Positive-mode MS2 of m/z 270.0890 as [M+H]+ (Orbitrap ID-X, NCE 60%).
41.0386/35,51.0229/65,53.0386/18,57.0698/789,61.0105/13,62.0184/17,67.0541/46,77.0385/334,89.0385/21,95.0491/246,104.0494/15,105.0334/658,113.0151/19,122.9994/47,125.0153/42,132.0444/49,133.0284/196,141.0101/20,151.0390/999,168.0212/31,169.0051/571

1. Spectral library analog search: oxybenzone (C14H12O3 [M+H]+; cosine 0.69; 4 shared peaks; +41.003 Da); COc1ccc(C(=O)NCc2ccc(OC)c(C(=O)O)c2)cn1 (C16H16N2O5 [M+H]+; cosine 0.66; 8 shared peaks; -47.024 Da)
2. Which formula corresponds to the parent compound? C13H16ClNO3
3. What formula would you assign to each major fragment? 169.0051 C8H6ClO2+, 105.0334 C7H5O+, 57.0698 C4H9+
4. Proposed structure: CC(C)(C)C(=O)NCc1ccc(Cl)c(C(=O)O)c1
